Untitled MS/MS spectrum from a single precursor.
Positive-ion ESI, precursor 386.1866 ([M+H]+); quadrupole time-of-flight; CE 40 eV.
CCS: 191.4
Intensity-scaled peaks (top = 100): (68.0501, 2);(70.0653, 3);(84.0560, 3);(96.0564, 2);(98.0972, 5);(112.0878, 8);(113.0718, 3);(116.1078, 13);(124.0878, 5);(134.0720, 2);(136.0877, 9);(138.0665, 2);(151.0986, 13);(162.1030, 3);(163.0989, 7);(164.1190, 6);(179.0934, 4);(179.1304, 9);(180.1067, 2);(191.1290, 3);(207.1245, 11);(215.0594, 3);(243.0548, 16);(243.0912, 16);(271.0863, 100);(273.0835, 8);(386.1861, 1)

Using [M+H]+, the arithmetic 386.1866 - 1.0073 gives 385.1793 Da for M.
Even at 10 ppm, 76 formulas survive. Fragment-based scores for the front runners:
C24H23N3O2 +0.8 ppm, 96%
C16H24F5N3O2 +1.2 ppm, 96%
C14H21F2N9O2 +1.8 ppm, 97%
C16H27N5O4S +2.5 ppm, 97%
The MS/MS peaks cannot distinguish C16H27N5O4S from C14H21F2N9O2. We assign C16H27N5O4S (+2.5 ppm error, RDBE 6).
Identify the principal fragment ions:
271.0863 C10H15N4O3S+, loss of C6H13NO
243.0912 C9H15N4O2S+, loss of C7H13NO2
243.0548 C8H11N4O3S+, loss of C8H17NO
151.0986 C7H11N4+, loss of C9H17NO4S
116.1078 C6H14NO+, loss of C10H14N4O3S
Substructures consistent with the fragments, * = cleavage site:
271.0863 *S(=O)(=O)NC1CCCN(c2ccnn2CC)C1=O
243.0548 *n1nccc1N1CCCC(NS(*)(=O)=O)C1=O
116.1078 *N1CC(C)OC(C)C1
The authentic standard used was N-[1-(1-ethyl-1H-pyrazol-5-yl)-2-oxopiperidin-3-yl]-2,6-dimethylmorpholine-4-sulfonamide, C16H27N5O4S, SMILES CCn1nccc1N1CCCC(NS(=O)(=O)N2CC(C)OC(C)C2)C1=O.
